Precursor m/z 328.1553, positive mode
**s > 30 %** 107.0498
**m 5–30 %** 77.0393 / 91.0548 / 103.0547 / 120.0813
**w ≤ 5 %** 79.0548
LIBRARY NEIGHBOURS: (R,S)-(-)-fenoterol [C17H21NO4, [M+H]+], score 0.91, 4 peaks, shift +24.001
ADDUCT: [M+H]+
FORMULA: C19H21NO4
FRAGMENTS: 120.0813 C8H10N+, 107.0498 C7H7O+, 103.0547 C8H7+, 91.0548 C7H7+, 77.0393 C6H5+
DIAGNOSTIC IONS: 107.0498 = hydroxybenzyl, 91.0548 = benzyl/tropylium, 77.0393 = phenyl
RDBE: 10
SMILES: CCOc1ccc(CC(=O)NCC(C(=O)O)c2ccccc2)cc1
NAME: 3-[2-(4-ethoxyphenyl)acetamido]-2-phenylpropanoic acid
INSTRUMENT: Bruker timsTOF Pro 2
COLLISION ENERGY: 60 eV
CCS: 178.1
